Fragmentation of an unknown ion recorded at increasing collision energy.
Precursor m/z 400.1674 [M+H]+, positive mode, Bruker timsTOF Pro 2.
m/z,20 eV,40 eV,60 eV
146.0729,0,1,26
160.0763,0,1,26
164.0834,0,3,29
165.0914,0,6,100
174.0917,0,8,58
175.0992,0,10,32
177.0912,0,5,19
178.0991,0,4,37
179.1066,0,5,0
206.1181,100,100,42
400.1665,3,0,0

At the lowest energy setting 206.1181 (C12H16NO2+) is the base peak; at the highest, 165.0914 (C10H13O2+) is.
{"formula": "C21H22FN3O4", "smiles": "COc1cc2c(cc1OC)CN(Cc1nc(COc3ccc(F)cc3)no1)CC2"}
